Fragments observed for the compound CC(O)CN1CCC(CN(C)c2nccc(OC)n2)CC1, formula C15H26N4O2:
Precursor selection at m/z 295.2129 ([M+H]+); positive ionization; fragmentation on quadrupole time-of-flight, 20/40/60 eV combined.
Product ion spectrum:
ProductMz & Height \\
98.0967 & 21 \\
109.0399 & 4 \\
138.1282 & 3 \\
152.0824 & 18 \\
156.1388 & 100 \\
220.1450 & 6 \\
295.2135 & 44 \\
Collision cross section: 166.4
